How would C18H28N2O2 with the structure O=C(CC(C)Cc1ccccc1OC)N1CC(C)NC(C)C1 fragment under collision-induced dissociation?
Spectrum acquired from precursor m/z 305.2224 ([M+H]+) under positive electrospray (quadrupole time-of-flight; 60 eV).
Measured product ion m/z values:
158.0735:17[C11H10O+] 141.0709:5[C11H9+] 130.0784:3[C10H10+] 129.0706:4[C10H9+] 128.0629:3[C10H8+] 121.0658:40[C8H9O+] 115.1240:7[C6H15N2+] 115.0550:10[C9H7+] 98.0968:6[C6H12N+] 93.0702:6[C7H9+] 91.0549:100[C7H7+] 77.0393:4[C6H5+]
CCS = 174.2
